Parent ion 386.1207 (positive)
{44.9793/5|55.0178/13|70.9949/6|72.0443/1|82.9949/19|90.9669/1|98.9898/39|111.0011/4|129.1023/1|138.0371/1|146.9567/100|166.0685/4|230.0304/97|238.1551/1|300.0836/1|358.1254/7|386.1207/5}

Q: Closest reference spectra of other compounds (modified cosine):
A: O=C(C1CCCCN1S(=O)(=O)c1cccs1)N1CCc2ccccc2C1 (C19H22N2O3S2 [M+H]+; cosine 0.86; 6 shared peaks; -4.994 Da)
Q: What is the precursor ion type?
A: [M+H]+
Q: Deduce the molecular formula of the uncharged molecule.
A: C16H23N3O4S2
Q: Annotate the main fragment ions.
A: 230.0304 C9H12NO2S2+, 146.9567 C4H3O2S2+, 82.9949 C4H3S+
Q: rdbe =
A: 7
Q: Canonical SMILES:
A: CC1(C)C(=O)NCCN1C(=O)C1CCCCN1S(=O)(=O)c1cccs1
Q: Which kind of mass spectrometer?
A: Orbitrap ID-X, MSn scans merged into one pseudo-MS2
Q: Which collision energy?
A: stepped or merged NCE 15/20/40/60
